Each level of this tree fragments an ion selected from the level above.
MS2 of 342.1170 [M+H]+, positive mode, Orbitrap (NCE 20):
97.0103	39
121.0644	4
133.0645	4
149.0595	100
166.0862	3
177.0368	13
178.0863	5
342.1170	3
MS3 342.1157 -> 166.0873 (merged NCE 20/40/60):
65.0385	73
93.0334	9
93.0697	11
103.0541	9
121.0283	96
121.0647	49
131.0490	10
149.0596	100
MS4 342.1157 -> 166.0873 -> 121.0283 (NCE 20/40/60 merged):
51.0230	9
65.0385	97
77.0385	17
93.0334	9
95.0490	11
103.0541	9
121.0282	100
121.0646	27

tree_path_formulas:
C19H20NO3S+ -(C10H8OS)-> C9H12NO2+ -(C2H7N)-> C7H5O2+
- Which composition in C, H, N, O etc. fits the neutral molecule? C19H19NO3S
- Structure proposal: CCOc1ccccc1C(=O)N(Cc1ccoc1)Cc1cccs1
